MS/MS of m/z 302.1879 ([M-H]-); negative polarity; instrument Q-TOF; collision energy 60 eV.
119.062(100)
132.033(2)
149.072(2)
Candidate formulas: C17H25N3O2 (+1.6 ppm), C15H30NO3P (-3.8 ppm), C16H30ClNO2 (-4.4 ppm), C12H26ClN7 (+4.5 ppm), C14H29N3O2S (-9.5 ppm); 10 CHNOPSFCl formulas within 10 ppm. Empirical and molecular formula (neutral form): C17H25N3O2. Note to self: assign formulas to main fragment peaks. 119.062 C7H7N2-. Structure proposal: CC1(C)CCC(O)(CNC(=O)c2cnc(C3CC3)nc2)CC1.
